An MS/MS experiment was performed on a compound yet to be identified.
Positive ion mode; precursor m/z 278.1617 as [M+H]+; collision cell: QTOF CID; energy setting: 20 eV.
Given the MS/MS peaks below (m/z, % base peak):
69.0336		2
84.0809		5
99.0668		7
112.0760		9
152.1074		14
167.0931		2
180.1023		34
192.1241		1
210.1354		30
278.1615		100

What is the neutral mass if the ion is [M+H]+? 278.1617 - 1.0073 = 277.1544 Da.
Of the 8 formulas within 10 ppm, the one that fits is C13H19N5O2 (+2.0 ppm, RDBE 7).
Annotated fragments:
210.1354 C9H16N5O+, loss of C4H4O
180.1023 C10H14NO2+, loss of C3H6N4
152.1074 C9H14NO+, loss of C4H6N4O
112.0760 C6H10NO+, loss of C7H10N4O
99.0668 C3H7N4+, loss of C10H13NO2
Pieces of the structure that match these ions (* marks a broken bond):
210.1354 *N1CCCC(C(=O)Nc2ncnn2C)C1
180.1023 *C(=O)C1CCCN(C(=O)C2CC2)C1
152.1074 *C1CCCN(C(=O)C2CC2)C1
99.0668 *Nc1ncnn1C
What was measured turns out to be Cn1ncnc1NC(=O)C1CCCN(C(=O)C2CC2)C1, i.e. C13H19N5O2.
